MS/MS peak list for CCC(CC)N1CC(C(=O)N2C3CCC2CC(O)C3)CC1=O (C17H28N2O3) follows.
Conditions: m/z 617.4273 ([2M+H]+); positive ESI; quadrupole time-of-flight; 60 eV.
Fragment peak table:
strong (>30%): 239.140 210.113 100.113 309.218
medium (5-30%): 128.106 129.066
weak (<5%): 110.098
Collision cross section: 253.2
